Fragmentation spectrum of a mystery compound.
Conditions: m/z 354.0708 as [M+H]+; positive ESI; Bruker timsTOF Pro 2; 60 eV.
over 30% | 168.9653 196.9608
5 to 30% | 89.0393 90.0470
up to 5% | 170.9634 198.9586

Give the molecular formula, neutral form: C16H20BrNO3. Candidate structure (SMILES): Cc1cc(Br)ccc1C(=O)N1CCCC(CCC(=O)O)C1.
